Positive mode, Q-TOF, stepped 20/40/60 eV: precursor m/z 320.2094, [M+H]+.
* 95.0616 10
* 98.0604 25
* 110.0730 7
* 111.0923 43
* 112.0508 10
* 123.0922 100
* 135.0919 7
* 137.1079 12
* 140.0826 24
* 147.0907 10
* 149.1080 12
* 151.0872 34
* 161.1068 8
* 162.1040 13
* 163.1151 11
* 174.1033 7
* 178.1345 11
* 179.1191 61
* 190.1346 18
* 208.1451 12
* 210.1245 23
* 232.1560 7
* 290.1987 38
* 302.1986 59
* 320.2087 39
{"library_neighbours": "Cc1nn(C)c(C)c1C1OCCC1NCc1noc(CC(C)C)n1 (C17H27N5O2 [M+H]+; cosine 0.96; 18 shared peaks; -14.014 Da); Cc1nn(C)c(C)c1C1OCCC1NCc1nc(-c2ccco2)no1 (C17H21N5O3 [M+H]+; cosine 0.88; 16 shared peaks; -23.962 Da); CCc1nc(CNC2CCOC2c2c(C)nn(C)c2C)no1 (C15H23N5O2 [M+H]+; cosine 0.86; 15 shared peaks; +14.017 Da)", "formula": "C16H25N5O2", "fragments": "302.1986 C16H24N5O+, 290.1987 C15H24N5O+, 179.1191 C10H15N2O+, 123.0922 C7H11N2+, 111.0923 C6H11N2+", "neutral_losses": "H2O (water) to 302.1986, CH2O (formaldehyde) to 290.1987", "groups": "secondary amine; pyrazole", "smiles": "CCCc1nc(CNC2CCOC2c2c(C)nn(C)c2C)no1"}
